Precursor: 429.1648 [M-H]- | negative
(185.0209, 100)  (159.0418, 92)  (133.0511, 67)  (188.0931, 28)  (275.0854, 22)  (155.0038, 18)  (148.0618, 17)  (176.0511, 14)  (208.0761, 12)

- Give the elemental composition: C21H21F3N6O
- Can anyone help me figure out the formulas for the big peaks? 188.0931 C9H10N5-, 148.0618 C6H6N5-, 133.0511 C6H5N4-
- Identify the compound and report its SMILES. n1nc2ccc(N3CC4CN(C(=O)Cc5cccc(C(F)(F)F)c5)CC4C3)nn2c1C
- Instrument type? Orbitrap ID-X
- Which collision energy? NCE 45
